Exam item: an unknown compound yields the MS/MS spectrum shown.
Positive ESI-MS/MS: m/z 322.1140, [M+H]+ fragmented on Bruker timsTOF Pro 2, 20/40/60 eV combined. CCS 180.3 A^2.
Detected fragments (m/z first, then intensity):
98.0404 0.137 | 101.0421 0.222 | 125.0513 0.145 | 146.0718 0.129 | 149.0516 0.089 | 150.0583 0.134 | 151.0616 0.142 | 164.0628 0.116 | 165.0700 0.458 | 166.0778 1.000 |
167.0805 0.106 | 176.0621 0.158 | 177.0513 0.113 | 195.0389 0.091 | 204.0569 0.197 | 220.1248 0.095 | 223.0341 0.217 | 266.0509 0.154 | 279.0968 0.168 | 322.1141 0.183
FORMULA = C14H16FN5OS
SMILES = C=C(C)CSCC(=O)Nc1cc(-n2nnnc2C)ccc1F
NAME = N-[2-fluoro-5-(5-methyl-1H-1,2,3,4-tetrazol-1-yl)phenyl]-2-[(2-methylprop-2-en-1-yl)sulfanyl]acetamide
